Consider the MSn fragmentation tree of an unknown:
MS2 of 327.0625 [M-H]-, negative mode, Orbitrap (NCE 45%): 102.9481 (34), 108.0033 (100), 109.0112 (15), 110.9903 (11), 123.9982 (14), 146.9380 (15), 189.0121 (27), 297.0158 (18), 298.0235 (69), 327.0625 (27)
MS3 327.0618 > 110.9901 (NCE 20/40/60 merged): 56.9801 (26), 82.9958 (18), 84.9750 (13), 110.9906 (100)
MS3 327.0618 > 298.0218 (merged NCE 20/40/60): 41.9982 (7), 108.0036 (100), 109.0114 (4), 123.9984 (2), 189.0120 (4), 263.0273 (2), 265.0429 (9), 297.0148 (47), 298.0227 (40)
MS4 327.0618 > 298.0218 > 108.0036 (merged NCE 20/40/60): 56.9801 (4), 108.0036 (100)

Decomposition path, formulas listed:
C17H15N2OS2- -(C2H5)-> C15H10N2OS2- -(C9H6N2OS)-> C6H4S-
Question: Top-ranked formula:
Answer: C17H16N2OS2
Question: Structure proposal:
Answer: CCSc1cccc(C(=O)Nc2ccc3nc(C)sc3c2)c1
